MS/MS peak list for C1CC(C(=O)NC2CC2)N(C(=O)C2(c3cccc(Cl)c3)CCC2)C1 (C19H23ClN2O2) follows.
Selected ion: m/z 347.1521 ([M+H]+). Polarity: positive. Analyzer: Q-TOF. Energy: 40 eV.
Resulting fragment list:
strong (>30%): 165.0474 [C10H10Cl+]
medium (5-30%): 129.0708 [C10H9+] 130.0785 [C10H10+] 137.0162 [C8H6Cl+]
weak (<5%): 125.0164 [C7H6Cl+]
